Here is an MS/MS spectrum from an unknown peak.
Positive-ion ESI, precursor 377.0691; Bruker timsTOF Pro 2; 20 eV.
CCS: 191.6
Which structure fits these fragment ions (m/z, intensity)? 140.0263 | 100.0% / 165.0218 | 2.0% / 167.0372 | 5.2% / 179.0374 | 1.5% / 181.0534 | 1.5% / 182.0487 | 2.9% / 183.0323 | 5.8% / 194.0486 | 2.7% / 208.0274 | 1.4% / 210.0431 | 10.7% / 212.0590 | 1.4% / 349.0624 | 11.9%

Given [M+H]+, one obtains M = 377.0691 - 1.0073 = 376.0618 Da.
Elemental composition C16H14Cl2N6O (+3.2 ppm, RDBE 12), picked from 180 formulas within 10 ppm.
Can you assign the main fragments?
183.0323 C8H8ClN2O+, loss of C8H7ClN4
167.0372 C8H8ClN2+, loss of C8H7ClN4O
140.0263 C7H7ClN+, loss of C9H8ClN5O
Annotated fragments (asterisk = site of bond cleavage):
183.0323 *C(=O)NC(C)c1ccc(Cl)cn1
140.0263 *C(C)c1ccc(Cl)cn1
The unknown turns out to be 2-[5-(4-chlorophenyl)-2H-1,2,3,4-tetrazol-2-yl]-N-[(1S)-1-(5-chloropyridin-2-yl)ethyl]acetamide; its formula is C16H14Cl2N6O and its SMILES is CC(NC(=O)Cn1nnc(-c2ccc(Cl)cc2)n1)c1ccc(Cl)cn1.
